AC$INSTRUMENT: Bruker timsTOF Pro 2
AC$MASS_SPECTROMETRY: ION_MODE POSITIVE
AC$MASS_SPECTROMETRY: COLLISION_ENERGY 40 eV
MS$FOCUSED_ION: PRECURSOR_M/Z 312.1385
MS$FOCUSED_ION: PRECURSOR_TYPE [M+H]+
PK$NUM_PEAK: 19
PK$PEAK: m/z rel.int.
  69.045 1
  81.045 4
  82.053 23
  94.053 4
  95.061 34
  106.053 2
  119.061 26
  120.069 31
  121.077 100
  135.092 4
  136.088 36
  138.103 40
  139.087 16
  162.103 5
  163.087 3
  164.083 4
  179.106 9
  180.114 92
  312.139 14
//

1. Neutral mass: 311.1304
2. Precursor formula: C14H22N3O3S+
3. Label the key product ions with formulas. 180.114 C9H14N3O+, 138.103 C7H12N3+, 136.088 C7H10N3+, 121.077 C7H9N2+, 95.061 C5H7N2+
4. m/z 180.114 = C9H14N3O+
5. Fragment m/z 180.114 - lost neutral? C5H8O2S
6. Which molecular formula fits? C14H21N3O3S
7. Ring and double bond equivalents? 6
8. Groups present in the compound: amide; imidazole
9. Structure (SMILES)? O=C(CS(=O)(=O)C1CCCC1)NC1CCc2nccn2C1
